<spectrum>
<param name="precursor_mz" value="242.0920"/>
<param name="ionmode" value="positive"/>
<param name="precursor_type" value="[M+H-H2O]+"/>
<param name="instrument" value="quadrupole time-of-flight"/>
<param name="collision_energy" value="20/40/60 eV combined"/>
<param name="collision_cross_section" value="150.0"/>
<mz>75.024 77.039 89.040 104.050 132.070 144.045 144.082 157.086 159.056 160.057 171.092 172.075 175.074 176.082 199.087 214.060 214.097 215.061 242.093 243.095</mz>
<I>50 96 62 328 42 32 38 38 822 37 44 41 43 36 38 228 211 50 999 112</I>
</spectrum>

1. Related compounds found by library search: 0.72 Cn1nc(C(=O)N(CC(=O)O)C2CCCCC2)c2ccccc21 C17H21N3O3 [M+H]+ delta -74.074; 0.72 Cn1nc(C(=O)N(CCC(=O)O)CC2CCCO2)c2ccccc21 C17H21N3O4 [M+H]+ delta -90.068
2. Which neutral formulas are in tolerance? C10H17ClF3NO (+0.8 ppm), C13H13N3O3 (-1.6 ppm), C13H16ClF2N (+5.2 ppm); 19 CHNOPSFCl formulas within 10 ppm
3. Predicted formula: C13H13N3O3
4. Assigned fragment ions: 214.097 C12H12N3O+; 214.060 C11H8N3O2+; 159.056 C9H7N2O+; 89.040 C7H5+; 77.039 C6H5+
5. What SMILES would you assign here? Cc1ccc(-c2noc(C3CCOC(=O)N3)n2)cc1
